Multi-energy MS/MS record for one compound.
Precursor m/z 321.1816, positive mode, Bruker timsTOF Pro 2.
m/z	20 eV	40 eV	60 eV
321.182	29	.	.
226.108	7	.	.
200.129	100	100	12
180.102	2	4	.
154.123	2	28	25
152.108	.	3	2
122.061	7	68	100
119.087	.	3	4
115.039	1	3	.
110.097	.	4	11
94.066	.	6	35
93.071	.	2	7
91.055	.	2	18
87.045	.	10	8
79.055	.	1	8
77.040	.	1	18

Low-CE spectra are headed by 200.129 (C10H18NO3+); high-CE spectra are headed by 122.061 (C7H8NO+).
Question: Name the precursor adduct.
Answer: [M+H]+
Question: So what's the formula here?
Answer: C17H24N2O4
Question: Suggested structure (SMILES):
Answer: Cc1cc(C)c(C(=O)N2CCC(C3CCC(C(=O)O)O3)CC2)[nH]1
Question: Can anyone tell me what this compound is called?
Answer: (2R,5S)-5-[1-(3,5-dimethyl-1H-pyrrole-2-carbonyl)piperidin-4-yl]oxolane-2-carboxylic acid
